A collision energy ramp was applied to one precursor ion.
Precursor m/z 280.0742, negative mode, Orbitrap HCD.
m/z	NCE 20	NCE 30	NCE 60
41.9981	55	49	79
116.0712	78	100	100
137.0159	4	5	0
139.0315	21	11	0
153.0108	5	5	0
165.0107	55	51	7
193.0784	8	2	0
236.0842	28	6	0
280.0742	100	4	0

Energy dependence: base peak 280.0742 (C14H15ClNO3-) at low CE -> 116.0712 (C5H10NO2-) at high CE.
By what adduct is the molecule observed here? [M-H]-. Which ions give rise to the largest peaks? 236.0842 C13H15ClNO-, 165.0107 C9H6ClO-, 139.0315 C8H8Cl-, 116.0712 C5H10NO2-, 41.9981 CNO-. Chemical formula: C14H16ClNO3. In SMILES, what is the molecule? OC(=O)C(NC(=O)C1Cc2ccc(Cl)cc21)C(C)C.
